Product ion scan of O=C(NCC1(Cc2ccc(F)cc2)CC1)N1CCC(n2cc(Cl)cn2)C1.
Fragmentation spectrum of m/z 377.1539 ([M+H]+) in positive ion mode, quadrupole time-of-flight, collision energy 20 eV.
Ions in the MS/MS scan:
135.061:0.02(C9H8F+) 155.039:0.02 163.093:0.99(C11H12F+) 172.065:0.19 198.044:1.00(C8H9ClN3O+) 215.070:0.22(C8H12ClN4O+) 227.070:0.03(C9H12ClN4O+) 377.155:0.56(C19H23ClFN4O+)
CCS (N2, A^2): 183.7
